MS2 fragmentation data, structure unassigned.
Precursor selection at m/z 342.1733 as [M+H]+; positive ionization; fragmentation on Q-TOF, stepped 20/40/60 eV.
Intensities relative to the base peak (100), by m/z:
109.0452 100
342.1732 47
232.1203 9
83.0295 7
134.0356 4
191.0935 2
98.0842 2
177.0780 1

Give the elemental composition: C18H20FN5O. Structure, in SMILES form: Cn1ncc(C(=O)N2CCCN(Cc3ccc(F)cc3)CC2)c1C#N.
